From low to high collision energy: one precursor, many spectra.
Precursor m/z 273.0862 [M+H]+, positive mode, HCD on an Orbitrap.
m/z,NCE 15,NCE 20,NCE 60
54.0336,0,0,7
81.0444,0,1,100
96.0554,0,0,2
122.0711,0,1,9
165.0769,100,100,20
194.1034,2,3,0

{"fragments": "165.0769 C7H9N4O+", "formula": "C9H13ClN6O2", "smiles": "Cc1ncc(CNC(=O)N(CCCl)N=O)c(N)n1", "name": "Nimustine"}
